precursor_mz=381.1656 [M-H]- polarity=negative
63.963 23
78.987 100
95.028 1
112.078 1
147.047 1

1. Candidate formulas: C19H27FN2O3S (+0.6 ppm), C12H27FN8OS2 (-1.2 ppm), C13H23N10O2P (-3.7 ppm), C16H26ClF3N4O (-4.8 ppm), C14H25ClF2N6O2 (+8.7 ppm); 89 CHNOPSFCl formulas within 10 ppm
2. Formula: C19H27FN2O3S
3. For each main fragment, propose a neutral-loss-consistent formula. 78.987 CH3O2S-, 63.963 O2S-
4. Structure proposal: O=C(CS(=O)(=O)C1CCCC1)NC1CCN(Cc2ccc(F)cc2)CC1
5. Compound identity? 2-(cyclopentanesulfonyl)-N-{1-[(4-fluorophenyl)methyl]piperidin-4-yl}acetamide
6. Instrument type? Bruker timsTOF Pro 2
7. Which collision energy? 60 eV
8. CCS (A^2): 201.3
